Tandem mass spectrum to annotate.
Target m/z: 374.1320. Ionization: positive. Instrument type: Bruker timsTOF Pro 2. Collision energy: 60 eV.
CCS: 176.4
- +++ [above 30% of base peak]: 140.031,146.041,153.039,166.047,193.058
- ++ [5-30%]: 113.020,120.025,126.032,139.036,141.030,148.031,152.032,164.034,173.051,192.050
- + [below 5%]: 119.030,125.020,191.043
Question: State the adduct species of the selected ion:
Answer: [M+H]+
Question: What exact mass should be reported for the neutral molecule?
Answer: 373.1238
Question: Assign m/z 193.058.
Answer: C10H7F2N2+
Question: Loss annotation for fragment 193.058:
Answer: C9H11NO3
Question: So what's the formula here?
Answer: C19H17F2N3O3
Question: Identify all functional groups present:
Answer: amide; benzene ring; pyrazole; aryl fluoride
Question: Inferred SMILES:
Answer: Fc1ccc(-n2ccc(COc3cccc(OCC(=O)NC)c3)n2)c(F)c1
Question: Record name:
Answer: 2-(3-{[1-(2,4-difluorophenyl)-1H-pyrazol-3-yl]methoxy}phenoxy)-N-methylacetamide
